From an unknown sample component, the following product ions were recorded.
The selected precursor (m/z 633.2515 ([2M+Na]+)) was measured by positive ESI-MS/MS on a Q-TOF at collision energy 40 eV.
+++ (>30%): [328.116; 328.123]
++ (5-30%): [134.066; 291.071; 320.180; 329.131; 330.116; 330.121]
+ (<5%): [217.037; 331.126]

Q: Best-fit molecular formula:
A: C14H19N5OS
Q: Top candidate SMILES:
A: Cc1csc(C(NC(=O)NCc2c[nH]nc2C)C2CC2)n1
Q: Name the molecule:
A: 3-[cyclopropyl(4-methyl-1,3-thiazol-2-yl)methyl]-1-[(3-methyl-1H-pyrazol-4-yl)methyl]urea
